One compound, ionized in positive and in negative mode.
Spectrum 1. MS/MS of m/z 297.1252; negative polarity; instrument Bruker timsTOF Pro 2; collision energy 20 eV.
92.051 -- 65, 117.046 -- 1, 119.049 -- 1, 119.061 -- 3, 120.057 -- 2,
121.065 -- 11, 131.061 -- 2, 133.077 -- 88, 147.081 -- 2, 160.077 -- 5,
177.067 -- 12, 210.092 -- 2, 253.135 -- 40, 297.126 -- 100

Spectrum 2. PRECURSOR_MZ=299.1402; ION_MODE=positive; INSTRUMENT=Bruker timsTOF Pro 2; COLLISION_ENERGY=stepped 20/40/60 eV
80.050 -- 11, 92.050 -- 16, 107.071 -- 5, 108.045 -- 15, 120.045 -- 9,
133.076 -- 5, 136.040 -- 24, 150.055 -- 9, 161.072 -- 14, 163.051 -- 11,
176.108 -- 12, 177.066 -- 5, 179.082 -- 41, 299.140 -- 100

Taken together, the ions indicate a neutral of 298.1325 from 297.1252 as [M-H]-, 298.1329 from 299.1402 as [M+H]+.
1. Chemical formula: C17H18N2O3
2. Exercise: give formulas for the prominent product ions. from the [M-H]- precursor, 253.135 C16H17N2O-, 177.067 C9H9N2O2-, 133.077 C8H9N2-, 121.065 C8H9O-, 92.051 C6H6N-
3. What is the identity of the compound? 2-[(7-methyl-2,3,4,5-tetrahydro-1,4-benzoxazepin-4-yl)methyl]pyridine-3-carboxylic acid
4. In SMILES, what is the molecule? Cc1ccc2c(c1)CN(Cc1ncccc1C(=O)O)CCO2
